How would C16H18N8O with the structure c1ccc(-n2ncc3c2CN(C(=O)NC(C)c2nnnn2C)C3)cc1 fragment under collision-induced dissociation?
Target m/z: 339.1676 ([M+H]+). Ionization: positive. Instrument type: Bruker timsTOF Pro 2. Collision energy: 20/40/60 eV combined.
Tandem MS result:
115.0548 176
130.0657 151
142.0651 161 = C10H8N+
154.0728 469 = C5H8N5O+
157.0766 202 = C10H9N2+
169.0768 512 = C11H9N2+
186.1038 999 = C11H12N3+
212.0828 805 = C12H10N3O+
